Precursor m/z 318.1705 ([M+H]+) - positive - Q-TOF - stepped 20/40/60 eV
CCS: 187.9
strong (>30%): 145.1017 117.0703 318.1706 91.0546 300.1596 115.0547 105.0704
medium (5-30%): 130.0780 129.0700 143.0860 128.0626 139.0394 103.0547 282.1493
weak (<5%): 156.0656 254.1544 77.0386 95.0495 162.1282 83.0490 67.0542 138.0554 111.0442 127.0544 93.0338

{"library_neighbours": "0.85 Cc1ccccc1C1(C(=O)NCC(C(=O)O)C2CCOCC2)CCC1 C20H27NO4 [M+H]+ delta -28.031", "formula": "C18H23NO4", "smiles": "CC1(c2ccccc2)CC(NC(=O)C2=CC(O)C(O)C(O)C2)C1"}
